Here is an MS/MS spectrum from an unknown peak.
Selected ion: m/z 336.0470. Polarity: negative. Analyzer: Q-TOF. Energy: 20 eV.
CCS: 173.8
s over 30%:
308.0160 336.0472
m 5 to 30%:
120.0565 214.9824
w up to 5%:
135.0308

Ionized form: [M-H]-. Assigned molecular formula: C13H16BrN5O. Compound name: 4-bromo-1-ethyl-N-[1-(4H-1,2,4-triazol-3-yl)cyclobutyl]-1H-pyrrole-2-carboxamide. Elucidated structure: CCn1cc(Br)cc1C(=O)NC1(c2nnc[nH]2)CCC1.
